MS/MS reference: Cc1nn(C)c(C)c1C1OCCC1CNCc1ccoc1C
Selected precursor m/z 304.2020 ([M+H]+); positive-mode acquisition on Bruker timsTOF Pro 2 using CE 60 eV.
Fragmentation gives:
abundant (above 30% of base peak): 95.0493,123.0925. less abundant (5-30%): 111.0894,135.0915. low abundance (below 5%): 67.0561,80.0504,94.0646,109.0756,136.0785,137.1094,147.0916,149.1097.
